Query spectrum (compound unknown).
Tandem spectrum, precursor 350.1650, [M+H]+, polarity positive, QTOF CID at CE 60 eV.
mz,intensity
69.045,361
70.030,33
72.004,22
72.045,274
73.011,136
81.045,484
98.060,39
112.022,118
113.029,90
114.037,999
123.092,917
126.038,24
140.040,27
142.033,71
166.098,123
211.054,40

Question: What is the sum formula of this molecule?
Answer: C16H23N5O2S
Question: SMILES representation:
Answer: Cc1csc(C2CN(C(=O)NCC(C)Cn3cccn3)CCO2)n1
